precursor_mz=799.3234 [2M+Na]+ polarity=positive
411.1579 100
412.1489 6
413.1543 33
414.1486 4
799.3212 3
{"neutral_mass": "388.1666", "formula": "C20H25ClN4O2", "rdbe": "10", "instrument": "Bruker timsTOF Pro 2", "collision_energy": "20 eV", "ccs": "286.4"}
